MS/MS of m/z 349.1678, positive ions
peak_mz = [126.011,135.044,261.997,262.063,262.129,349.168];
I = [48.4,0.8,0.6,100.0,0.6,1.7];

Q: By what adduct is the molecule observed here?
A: [M+H]+
Q: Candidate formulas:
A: C19H25ClN2O2 (+0.2 ppm), C15H26FN2O4P (-2.6 ppm), C14H26Cl2N6 (+2.7 ppm); 28 CHNOPSFCl formulas within 5 ppm
Q: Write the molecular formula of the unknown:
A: C19H25ClN2O2
Q: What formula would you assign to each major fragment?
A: 262.063 C14H13ClNO2+, 126.011 C6H5ClN+
Q: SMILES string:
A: CCCCCNCc1ccc(OCc2ccc(Cl)nc2)c(OC)c1
Q: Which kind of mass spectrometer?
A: Orbitrap ID-X
Q: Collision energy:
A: 15% (normalized)
